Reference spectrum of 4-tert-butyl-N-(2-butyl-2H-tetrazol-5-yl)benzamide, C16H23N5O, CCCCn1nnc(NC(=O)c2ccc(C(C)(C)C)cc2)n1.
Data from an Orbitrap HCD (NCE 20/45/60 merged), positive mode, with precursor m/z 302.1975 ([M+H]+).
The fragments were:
dominant, >30% at m/z 161.096	302.197.
intermediate, 5-30% at m/z 57.070	146.072	246.135.
minor, <5% at m/z 105.070.
